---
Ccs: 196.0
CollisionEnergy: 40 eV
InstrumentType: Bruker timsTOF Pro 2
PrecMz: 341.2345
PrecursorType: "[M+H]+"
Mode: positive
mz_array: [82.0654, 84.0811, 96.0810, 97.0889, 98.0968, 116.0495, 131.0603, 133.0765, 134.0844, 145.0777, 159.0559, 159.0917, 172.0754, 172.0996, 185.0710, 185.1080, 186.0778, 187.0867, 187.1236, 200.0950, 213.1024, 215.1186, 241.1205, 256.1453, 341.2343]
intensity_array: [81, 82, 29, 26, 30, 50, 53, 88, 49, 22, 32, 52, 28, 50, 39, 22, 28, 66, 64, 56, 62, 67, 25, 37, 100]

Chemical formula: C20H28N4O. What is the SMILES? CC1NCCCC1c1nc(-c2cccc(CN3CCCCC3)c2)no1.
